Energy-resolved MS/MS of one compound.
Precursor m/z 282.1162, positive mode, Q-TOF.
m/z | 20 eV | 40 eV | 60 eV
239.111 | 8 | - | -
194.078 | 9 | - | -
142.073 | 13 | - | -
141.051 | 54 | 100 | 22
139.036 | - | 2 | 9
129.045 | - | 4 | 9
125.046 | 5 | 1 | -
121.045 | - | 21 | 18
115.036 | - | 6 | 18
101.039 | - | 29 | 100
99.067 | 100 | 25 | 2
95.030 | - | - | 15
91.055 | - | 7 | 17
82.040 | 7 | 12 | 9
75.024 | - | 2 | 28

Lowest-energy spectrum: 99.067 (C3H7N4+) on top. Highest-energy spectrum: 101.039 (C8H5+) on top.
1. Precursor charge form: [M+H]+
2. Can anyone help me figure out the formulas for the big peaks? 142.073 C4H8N5O+, 141.051 C8H7F2+, 121.045 C8H6F+, 115.036 C6H5F2+, 101.039 C8H5+, 99.067 C3H7N4+, 95.030 C6H4F+, 91.055 C7H7+
3. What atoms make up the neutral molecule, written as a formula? C12H13F2N5O
4. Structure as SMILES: CC(c1ccc(F)c(F)c1)n1cc(CNC(N)=O)nn1
